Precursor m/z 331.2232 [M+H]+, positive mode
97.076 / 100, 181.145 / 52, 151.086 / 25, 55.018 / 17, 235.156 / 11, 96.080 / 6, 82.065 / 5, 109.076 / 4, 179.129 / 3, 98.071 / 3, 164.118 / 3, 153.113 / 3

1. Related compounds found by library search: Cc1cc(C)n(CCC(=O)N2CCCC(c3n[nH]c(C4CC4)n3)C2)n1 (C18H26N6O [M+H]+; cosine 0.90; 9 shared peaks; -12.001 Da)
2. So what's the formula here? C17H26N6O
3. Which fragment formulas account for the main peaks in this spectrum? 235.156 C12H19N4O+, 181.145 C9H17N4+, 151.086 C8H11N2O+, 109.076 C6H9N2+, 97.076 C5H9N2+, 96.080 C6H10N+, 82.065 C5H8N+, 55.018 C3H3O+
4. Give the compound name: 3-(3,5-DIMETHYL-1H-PYRAZOL-1-YL)-1-[4-(4-ETHYL-4H-1,2,4-TRIAZOL-3-YL)PIPERIDIN-1-YL]PROPAN-1-ONE
5. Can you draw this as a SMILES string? CCn1cnnc1C1CCN(C(=O)CCn2nc(C)cc2C)CC1
6. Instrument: Orbitrap ID-X
7. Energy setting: NCE 60%
